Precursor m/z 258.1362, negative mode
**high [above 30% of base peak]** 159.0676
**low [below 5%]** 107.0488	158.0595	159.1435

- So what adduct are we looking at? [M-H]-
- Write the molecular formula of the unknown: C13H17N5O
- Formula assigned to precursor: C13H16N5O-
- Major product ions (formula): 159.0676 C8H7N4-
- Resolved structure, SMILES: CC(C)CNC(=O)Nc1ccc(-n2cccn2)nc1
- Which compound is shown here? 3-(2-methylpropyl)-1-[6-(1H-pyrazol-1-yl)pyridin-3-yl]urea
- Instrument: Bruker timsTOF Pro 2
- Which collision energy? 20/40/60 eV combined
- Collision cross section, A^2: 166.1
